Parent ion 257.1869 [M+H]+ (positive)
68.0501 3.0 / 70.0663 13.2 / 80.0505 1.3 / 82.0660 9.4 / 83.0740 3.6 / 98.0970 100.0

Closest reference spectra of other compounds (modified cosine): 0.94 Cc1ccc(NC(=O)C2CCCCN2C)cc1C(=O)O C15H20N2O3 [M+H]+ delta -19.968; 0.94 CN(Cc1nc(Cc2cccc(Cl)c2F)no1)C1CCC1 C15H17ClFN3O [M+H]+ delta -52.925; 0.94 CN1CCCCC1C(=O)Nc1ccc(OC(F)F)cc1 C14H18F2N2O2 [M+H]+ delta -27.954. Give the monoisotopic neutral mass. 256.1787. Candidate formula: C13H24N2O3. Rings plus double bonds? 3. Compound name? 2-[cyclopropyl(ethyl)amino]-1-[(2S,4R)-2-(hydroxymethyl)-4-methoxypyrrolidin-1-yl]ethan-1-one. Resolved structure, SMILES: CCN(CC(=O)N1CC(OC)CC1CO)C1CC1. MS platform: Bruker timsTOF Pro 2. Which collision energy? 60 eV. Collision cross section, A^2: 156.6.
